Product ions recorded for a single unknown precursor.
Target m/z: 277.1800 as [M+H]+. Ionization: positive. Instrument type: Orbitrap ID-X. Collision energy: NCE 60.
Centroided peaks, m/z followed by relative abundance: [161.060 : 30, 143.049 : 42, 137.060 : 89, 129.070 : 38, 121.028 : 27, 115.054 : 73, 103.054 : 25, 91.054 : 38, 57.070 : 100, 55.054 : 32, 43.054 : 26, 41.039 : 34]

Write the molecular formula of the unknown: C17H24O3. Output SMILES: CCCCCCCC(=O)C=Cc1ccc(O)c(OC)c1.
